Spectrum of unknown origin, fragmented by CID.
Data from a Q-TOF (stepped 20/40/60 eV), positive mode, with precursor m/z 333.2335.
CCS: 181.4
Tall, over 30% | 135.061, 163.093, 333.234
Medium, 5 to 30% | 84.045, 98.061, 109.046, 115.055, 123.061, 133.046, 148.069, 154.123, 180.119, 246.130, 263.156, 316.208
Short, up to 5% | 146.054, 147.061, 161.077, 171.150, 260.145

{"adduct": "[M+H]+", "neutral_mass": "332.2264", "fragments": "246.130 C15H17FNO+, 163.093 C11H12F+, 135.061 C9H8F+, 109.046 C7H6F+, 84.045 C4H6NO+", "diagnostic_ions": "109.046 = fluorobenzyl", "formula": "C20H29FN2O", "rdbe": "7", "groups": "lactam; secondary amine; benzene ring; aryl fluoride", "smiles": "c1cc(F)ccc1C1(C)CC(NC2CCC(=O)NC2C(C)(C)C)C1", "name": "(5R,6S)-6-tert-butyl-5-{[3-(4-fluorophenyl)-3-methylcyclobutyl]amino}piperidin-2-one"}
